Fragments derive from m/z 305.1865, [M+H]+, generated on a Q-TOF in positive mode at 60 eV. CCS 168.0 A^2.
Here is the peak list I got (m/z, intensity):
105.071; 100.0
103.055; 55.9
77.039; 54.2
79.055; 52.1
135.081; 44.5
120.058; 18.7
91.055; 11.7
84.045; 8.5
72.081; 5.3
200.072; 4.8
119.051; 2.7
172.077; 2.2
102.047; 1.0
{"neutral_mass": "304.1787", "precursor_ion": "C17H25N2O3+", "fragments": "135.081 C9H11O+; 120.058 C8H8O+; 105.071 C8H9+; 103.055 C8H7+; 91.055 C7H7+; 84.045 C4H6NO+; 79.055 C6H7+; 77.039 C6H5+", "diagnostic_ions": "91.055 = benzyl/tropylium; 77.039 = phenyl", "formula": "C17H24N2O3", "rdbe": "7", "smiles": "C(CNC(=O)C1CC(=O)N(C(C)C)C1)c1ccccc1OC", "name": "N-[2-(2-methoxyphenyl)ethyl]-5-oxo-1-(propan-2-yl)pyrrolidine-3-carboxamide"}
